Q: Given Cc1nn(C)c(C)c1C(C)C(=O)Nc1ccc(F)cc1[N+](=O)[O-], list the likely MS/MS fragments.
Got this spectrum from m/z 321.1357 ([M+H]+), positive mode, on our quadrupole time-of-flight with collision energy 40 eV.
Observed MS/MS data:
[82.065, 7]
[96.081, 2]
[123.092, 3] "C7H11N2+"
[137.108, 100] "C8H13N2+"
[165.103, 13] "C9H13N2O+"
Collision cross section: 172.4
